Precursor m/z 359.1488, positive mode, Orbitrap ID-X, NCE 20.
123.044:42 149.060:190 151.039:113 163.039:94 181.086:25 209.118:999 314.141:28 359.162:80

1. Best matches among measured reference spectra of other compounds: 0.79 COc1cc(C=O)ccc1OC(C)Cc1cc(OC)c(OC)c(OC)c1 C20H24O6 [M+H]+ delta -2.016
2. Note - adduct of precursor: [M+H-H2O]+
3. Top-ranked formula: C20H24O7
4. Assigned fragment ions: 209.118 C12H17O3+; 151.039 C8H7O3+; 149.060 C9H9O2+
5. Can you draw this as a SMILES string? c1c(CC(C)Oc2ccc(C(=O)O)cc2OC)cc(OC)c(OC)c1OC
